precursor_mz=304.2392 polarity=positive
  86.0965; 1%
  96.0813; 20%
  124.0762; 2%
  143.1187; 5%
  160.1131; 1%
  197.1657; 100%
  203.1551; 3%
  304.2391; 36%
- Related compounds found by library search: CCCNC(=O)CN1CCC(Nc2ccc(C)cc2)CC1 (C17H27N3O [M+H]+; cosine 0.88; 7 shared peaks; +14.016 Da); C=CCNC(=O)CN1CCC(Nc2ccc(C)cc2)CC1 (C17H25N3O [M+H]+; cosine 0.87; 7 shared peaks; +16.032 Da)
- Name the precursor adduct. [M+H]+
- Mass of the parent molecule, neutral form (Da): 303.2311
- So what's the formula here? C18H29N3O
- Identify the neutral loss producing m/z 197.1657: C7H9N
- Elucidated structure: Cc1ccccc1NC1CCN(CC(=O)NCC(C)C)CC1
- Instrument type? Bruker timsTOF Pro 2
- Energy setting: 20 eV
- CCS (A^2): 181.9
